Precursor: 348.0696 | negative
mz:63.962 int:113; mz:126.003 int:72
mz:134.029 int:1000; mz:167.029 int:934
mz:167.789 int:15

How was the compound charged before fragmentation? [M+HCOO]-. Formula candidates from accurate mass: C11H17N3O3S2 (+0.9 ppm), C9H19FNO5PS (+2.8 ppm), C14H11ClFN5 (+8.9 ppm); 52 CHNOPSFCl formulas within 10 ppm. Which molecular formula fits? C11H17N3O3S2. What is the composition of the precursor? C12H18N3O5S2-. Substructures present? sulfone; urea; thiazole. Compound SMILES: Cc1nc(CCNC(=O)N2CCS(=O)(=O)CC2)cs1. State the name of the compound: N-[2-(2-methyl-1,3-thiazol-4-yl)ethyl]-1,1-dioxo-1lambda6-thiomorpholine-4-carboxamide. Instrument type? Bruker timsTOF Pro 2. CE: 40 eV. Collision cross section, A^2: 175.2.
